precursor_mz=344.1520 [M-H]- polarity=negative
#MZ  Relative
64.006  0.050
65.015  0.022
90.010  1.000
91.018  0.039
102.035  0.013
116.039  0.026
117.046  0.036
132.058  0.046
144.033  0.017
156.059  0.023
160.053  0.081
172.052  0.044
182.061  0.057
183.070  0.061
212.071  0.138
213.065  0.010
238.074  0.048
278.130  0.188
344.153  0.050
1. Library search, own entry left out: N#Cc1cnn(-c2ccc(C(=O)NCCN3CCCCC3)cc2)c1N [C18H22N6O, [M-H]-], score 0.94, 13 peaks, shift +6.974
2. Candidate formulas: C14H24ClF4N3 (-0.6 ppm), C20H19N5O (+0.9 ppm), C17H20FN5O2 (-2.4 ppm), C12H23N7O3S (+2.8 ppm), C10H25FN5O5P (+4.5 ppm); 49 CHNOPSFCl formulas within 10 ppm
3. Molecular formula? C20H19N5O
4. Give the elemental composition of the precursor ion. C20H18N5O-
5. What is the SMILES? Cc1cccc(CCNC(=O)c2ccc(-n3ncc(C#N)c3N)cc2)c1
6. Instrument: Bruker timsTOF Pro 2
7. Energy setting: 40 eV
8. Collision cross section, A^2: 195.3
